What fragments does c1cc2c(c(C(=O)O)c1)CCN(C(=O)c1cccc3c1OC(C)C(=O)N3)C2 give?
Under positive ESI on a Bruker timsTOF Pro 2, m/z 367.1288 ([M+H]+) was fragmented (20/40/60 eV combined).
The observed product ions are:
79.055	2	C6H7+
91.055	4	C7H7+
106.066	4	C7H8N+
115.055	6	C9H7+
117.071	8	C9H9+
119.050	6	C8H7O+
134.061	3	C8H8NO+
136.040	9	C7H6NO2+
144.045	4	C9H6NO+
161.061	3	C10H9O2+
162.056	27	C9H8NO2+
172.040	8	C10H6NO2+
190.051	67	C10H8NO3+
349.119	4	C20H17N2O4+
367.130	100	C20H19N2O5+
